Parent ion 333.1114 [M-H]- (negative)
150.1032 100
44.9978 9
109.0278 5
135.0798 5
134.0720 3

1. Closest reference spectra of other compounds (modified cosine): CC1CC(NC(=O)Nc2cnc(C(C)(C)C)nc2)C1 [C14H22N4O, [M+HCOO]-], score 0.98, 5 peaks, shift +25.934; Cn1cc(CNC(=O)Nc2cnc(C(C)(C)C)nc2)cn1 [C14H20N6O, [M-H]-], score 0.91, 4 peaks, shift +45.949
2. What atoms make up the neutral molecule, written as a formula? C16H19ClN4O2
3. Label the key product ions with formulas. 150.1032 C8H12N3-; 135.0798 C7H9N3-; 44.9978 CHO2-
4. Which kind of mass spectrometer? Orbitrap ID-X
5. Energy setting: NCE 60%
